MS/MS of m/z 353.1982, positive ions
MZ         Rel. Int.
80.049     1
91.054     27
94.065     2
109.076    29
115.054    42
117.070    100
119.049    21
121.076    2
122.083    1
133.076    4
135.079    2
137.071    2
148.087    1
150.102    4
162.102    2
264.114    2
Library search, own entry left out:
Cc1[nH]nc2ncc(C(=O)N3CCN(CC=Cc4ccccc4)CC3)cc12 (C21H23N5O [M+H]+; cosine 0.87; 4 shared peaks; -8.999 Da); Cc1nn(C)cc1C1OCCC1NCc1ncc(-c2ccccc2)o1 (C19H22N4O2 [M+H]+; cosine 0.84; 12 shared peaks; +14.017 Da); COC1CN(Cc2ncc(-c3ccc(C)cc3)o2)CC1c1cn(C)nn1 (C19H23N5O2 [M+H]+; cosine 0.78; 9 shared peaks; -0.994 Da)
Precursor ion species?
[M+H]+
Neutral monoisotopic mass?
352.1899
Neutral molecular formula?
C20H24N4O2
Main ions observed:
150.102 C8H12N3+, 133.076 C8H9N2+, 109.076 C6H9N2+, 91.054 C7H7+
Which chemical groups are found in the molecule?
secondary amine; benzene ring; pyrazole
Deduced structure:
c1(C2OCCC2NCc2ncc(-c3ccc(C)cc3)o2)cnn(C)c1C
Instrument:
Bruker timsTOF Pro 2
Energy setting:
60 eV
CCS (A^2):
190.7
